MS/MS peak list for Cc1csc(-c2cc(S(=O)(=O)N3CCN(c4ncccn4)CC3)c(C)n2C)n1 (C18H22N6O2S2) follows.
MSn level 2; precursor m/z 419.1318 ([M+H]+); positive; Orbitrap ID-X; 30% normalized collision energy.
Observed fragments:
MZ | 96.0555 | 136.0869 | 163.0978 | 191.0637 | 192.0715 | 207.0587 | 255.0253 | 355.1695
int | 3 | 4 | 57 | 44 | 91 | 100 | 32 | 5
